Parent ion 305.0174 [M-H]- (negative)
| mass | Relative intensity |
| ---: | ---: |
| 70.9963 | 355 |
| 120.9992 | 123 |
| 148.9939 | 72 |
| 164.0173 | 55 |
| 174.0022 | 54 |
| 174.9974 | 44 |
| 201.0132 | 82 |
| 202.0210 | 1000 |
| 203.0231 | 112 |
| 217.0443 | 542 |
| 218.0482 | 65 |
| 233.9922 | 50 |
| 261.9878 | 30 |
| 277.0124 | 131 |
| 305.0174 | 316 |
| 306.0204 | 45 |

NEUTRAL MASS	306.0245
FORMULA	C12H10N4O2S2
FRAGMENTS	174.9974 C8H3N2OS-, 164.0173 C8H6NOS-, 120.9992 C6H3NS-
NAME	N-(6-methoxy-1,3-benzothiazol-2-yl)-4-methyl-1,2,3-thiadiazole-5-carboxamide
SMILES	COc1ccc2nc(NC(=O)c3snnc3C)sc2c1
INSTRUMENT	Bruker timsTOF Pro 2
COLLISION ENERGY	20/40/60 eV combined
CCS	168.4
